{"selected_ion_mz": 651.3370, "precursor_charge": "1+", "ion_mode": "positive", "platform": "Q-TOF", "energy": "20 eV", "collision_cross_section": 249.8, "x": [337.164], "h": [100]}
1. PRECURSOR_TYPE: [2M+Na]+
2. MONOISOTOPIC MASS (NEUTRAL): 314.1743
3. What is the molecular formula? C17H22N4O2
4. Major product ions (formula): 337.164 C17H22N4NaO2+
